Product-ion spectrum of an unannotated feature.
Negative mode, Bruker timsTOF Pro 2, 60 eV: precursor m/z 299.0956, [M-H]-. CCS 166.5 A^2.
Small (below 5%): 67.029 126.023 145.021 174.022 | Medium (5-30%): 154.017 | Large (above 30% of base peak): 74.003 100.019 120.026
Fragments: 154.017 C9H2N2O-; 120.026 C7H3FN-; 100.019 C7H2N-; 74.003 C5N-
Formula: C15H13FN4O2
Smiles: N#Cc1cc(C(=O)NC2CC(O)C2n2cccn2)ccc1F
